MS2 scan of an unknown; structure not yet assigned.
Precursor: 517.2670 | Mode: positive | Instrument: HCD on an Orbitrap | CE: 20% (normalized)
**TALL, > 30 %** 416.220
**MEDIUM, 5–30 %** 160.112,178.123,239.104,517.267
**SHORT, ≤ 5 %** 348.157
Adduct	[M+H]+
Formula	C29H35F3N2O3
Groups	carboxylic acid, tertiary amine, benzene ring, trifluoromethyl
Smiles	CCc1cc(C(C)=NOCc2ccc(C3CCCCC3)c(C(F)(F)F)c2)ccc1CN1CC(C(=O)O)C1
Name	Siponimod
